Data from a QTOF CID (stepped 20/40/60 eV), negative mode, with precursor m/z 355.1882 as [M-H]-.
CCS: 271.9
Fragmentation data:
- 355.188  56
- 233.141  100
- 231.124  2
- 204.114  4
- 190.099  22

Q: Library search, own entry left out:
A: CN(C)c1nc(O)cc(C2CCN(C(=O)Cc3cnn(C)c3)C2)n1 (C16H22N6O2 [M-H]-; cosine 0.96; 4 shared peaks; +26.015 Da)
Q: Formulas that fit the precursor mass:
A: C14H29FN2O7 (-1.1 ppm), C18H24N6O2 (-1.7 ppm), C15H33FN2O2S2 (-3.6 ppm), C10H25FN8O5 (+6.4 ppm), C22H28O4 (-9.2 ppm); 46 CHNOPSFCl formulas within 10 ppm
Q: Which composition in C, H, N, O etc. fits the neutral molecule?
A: C18H24N6O2
Q: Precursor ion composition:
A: C18H23N6O2-
Q: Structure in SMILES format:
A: Cc1ccnn1CC(=O)N1CCC(c2cc(O)nc(N3CCCC3)n2)C1
